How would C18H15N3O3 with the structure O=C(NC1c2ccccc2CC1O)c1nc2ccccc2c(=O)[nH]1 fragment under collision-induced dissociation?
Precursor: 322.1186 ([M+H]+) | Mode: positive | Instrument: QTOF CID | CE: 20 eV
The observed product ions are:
132.0814 / 0.028 = C9H10N+
133.0651 / 0.521 = C9H9O+
145.0401 / 0.051 = C8H5N2O+
173.0346 / 0.062 = C9H5N2O2+
190.0616 / 1.000 = C9H8N3O2+
304.1084 / 0.079 = C18H14N3O2+
322.1182 / 0.032 = C18H16N3O3+
